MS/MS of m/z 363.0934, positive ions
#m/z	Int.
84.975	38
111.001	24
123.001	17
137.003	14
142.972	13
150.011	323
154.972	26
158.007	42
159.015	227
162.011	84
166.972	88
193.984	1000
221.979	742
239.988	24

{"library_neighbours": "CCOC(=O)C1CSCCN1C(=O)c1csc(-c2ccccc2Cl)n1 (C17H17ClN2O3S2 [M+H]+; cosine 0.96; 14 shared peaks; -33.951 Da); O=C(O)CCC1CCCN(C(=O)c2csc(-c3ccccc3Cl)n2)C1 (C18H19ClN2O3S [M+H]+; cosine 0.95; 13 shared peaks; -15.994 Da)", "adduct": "[M+H]+", "neutral_mass": "362.0856", "candidate_formulas": "C11H19FO12 (+0.2 ppm), C18H19ClN2O2S (+1.5 ppm), C15H17ClF6O (-3.0 ppm), C12H20F2O8S (+3.9 ppm), C13H21F3O4S2 (+7.7 ppm); 131 CHNOPSFCl formulas within 10 ppm", "formula": "C18H19ClN2O2S", "fragments": "221.979 C10H5ClNOS+; 193.984 C9H5ClNS+; 159.015 C9H5NS+; 158.007 C9H4NS+", "groups": "amide, benzene ring, pyrrolidine, thiazole, aryl chloride", "smiles": "O=C(c1csc(-c2ccccc2Cl)n1)N1CCC2(CCCOC2)C1", "instrument": "Bruker timsTOF Pro 2", "collision_energy": "60 eV", "ccs": "185.7"}
